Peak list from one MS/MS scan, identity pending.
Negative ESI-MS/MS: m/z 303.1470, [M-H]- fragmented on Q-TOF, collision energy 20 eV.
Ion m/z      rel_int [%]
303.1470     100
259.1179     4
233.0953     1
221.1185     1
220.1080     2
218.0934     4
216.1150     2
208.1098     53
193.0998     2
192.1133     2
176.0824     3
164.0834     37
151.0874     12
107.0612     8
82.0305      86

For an [M-H]- ion, the uncharged species has mass 303.1470 + 1.0073 = 304.1543 Da.
Mass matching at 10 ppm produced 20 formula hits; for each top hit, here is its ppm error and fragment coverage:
C15H20N4O3 +2.4 ppm, 100%
C13H25N2O4P -3.0 ppm, 98%
C10H21ClN8O +5.2 ppm, 98%
C9H21N8O2P +5.8 ppm, 100%
C10H18F2N8O -9.5 ppm, 96%
Result: C15H20N4O3 (+2.4 ppm, RDBE 8). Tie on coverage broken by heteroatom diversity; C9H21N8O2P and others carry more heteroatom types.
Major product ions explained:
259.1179 C13H15N4O2-, loss of C2H4O
218.0934 C11H12N3O2-, loss of C4H7NO
208.1098 C10H14N3O2-, loss of C5H5NO
176.0824 C9H10N3O-, loss of C6H9NO2
164.0834 C8H10N3O-, loss of C7H9NO2
151.0874 C8H11N2O-, loss of C7H8N2O2
107.0612 C6H7N2-, loss of C9H12N2O3
82.0305 C4H4NO-, loss of C11H15N3O2
Assign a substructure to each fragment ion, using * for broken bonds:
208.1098 *N(C)C(=O)c1n[nH]c2c1CC(C)OC2C
151.0874 *c1n[nH]c2c1CC(C)OC2C
82.0305 *c1cc(C)on1
Hence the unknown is c1(C)cc(CN(C)C(=O)c2n[nH]c3c2CC(C)OC3C)no1, corresponding to C15H20N4O3.
